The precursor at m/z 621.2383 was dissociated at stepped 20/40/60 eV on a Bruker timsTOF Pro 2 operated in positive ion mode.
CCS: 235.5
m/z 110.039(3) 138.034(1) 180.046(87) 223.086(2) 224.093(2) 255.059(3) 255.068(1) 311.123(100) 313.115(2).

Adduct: [2M+H]+
Formula: C15H19FN2O2S
Precursor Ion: C30H39F2N4O4S2+
Fragments: 255.059 C14H11N2OS+
Rdbe: 7
Groups: amide; thioether; benzene ring; aryl fluoride
Smiles: CC(=O)Nc1cc(C(=O)N2CCSC(C)C2C)ccc1F
